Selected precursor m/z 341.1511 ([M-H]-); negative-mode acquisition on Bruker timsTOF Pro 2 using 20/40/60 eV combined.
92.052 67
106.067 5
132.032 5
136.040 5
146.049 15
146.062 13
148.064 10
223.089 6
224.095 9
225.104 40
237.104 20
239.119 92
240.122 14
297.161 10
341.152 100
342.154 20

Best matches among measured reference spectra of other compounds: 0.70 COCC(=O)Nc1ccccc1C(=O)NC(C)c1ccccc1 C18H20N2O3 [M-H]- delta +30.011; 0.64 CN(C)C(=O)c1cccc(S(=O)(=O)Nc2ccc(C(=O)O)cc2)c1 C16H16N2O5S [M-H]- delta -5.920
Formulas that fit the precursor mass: C19H22N2O4 (+1.2 ppm), C16H23FN2O5 (-2.1 ppm), C18H27ClO4 (-4.1 ppm), C9H24Cl2N10 (+6.2 ppm), C16H32Cl2OS (+9.6 ppm); 56 CHNOPSFCl formulas within 10 ppm
Molecular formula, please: C19H22N2O4
Total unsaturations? 10
SMILES: Cc1ncc(C(=O)O)cc1C(=O)N(Cc1ccccc1)CC(C)(C)O
